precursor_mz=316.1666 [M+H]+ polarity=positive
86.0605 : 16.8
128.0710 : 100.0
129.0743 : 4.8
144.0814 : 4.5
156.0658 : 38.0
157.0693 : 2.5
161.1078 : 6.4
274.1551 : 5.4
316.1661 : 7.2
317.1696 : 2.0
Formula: C17H21N3O3
Precursor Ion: C17H22N3O3+
Smiles: CC(=O)N1CC(O)CC1C(=O)NCCc1cccc2[nH]ccc12
Instrument: Bruker timsTOF Pro 2
Collision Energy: 20 eV
Ccs: 168.2
